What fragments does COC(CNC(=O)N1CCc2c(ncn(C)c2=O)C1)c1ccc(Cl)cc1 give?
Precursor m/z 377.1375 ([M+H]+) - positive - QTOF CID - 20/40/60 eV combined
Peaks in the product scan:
mz = { 80.050, 92.050, 108.045, 149.071, 150.070, 192.077, 345.112 };
intensity = { 0.052, 0.173, 0.052, 0.342, 0.041, 1.000, 0.473 };
Collision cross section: 190.7
